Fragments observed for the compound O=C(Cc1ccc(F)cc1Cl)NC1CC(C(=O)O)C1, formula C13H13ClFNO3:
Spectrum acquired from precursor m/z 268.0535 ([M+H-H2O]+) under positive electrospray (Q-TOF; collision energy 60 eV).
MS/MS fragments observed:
**+++, >30%** 107.030 / 108.037 / 143.006
**++, 5-30%** 83.029 / 98.059 / 116.991
**+, <5%** 123.026 / 146.051
CCS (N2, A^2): 153.5
